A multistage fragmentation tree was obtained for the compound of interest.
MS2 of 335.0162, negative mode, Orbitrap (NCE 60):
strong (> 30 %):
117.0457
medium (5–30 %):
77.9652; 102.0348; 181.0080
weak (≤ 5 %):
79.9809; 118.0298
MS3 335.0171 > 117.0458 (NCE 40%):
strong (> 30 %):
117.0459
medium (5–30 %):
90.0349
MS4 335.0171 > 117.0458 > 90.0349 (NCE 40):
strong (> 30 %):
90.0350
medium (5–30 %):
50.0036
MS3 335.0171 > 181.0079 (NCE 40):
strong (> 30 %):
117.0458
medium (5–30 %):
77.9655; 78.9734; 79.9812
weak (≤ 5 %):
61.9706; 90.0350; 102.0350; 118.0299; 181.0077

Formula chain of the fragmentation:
C14H11N2O4S2- -(C7H6O2S)-> C7H5N2O2S-
What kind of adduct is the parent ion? [M-H]-. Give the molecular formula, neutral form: C14H12N2O4S2. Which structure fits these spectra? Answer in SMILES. C(=O)(O)CC(NS(=O)(=O)c1cccc(C#N)c1)c1ccsc1.
